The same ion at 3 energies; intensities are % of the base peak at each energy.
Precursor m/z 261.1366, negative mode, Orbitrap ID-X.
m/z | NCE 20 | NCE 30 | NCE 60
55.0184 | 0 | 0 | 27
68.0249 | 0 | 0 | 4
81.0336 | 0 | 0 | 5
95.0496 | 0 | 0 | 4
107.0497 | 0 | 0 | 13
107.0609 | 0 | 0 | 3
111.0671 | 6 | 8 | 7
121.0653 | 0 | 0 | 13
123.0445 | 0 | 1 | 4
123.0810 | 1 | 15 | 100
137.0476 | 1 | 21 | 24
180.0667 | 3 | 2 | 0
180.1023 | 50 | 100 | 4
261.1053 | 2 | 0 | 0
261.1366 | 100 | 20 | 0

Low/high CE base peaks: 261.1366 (C13H17N4O2-) / 123.0810 (C8H11O-).
Adduct	[M-H]-
Fragments	180.1023 C10H14NO2-, 123.0810 C8H11O-, 121.0653 C8H9O-, 107.0497 C7H7O-, 55.0184 C3H3O-
Formula	C13H18N4O2
Smiles	Cc1oc(C(C)C)cc1C(=O)N(C)Cc1ncn[nH]1
